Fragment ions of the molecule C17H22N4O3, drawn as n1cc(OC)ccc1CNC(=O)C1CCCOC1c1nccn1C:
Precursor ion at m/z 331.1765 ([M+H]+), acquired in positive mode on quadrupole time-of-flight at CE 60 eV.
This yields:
strong (>30%): 122.0605 [C7H8NO+] 121.0764 [C7H9N2+] 107.0607 [C6H7N2+] 122.0839 [C7H10N2+] 147.0920 [C9H11N2+] 120.0686 [C7H8N2+] 95.0609 [C5H7N2+] 111.0443 [C6H7O2+] 109.0400 [C5H5N2O+] 133.0760 [C8H9N2+]
medium (5-30%): 167.1182 [C9H15N2O+] 149.1074 [C9H13N2+] 119.0606 [C7H7N2+] 132.0682 [C8H8N2+] 78.0345 [C5H4N+] 83.0610 [C4H7N2+]
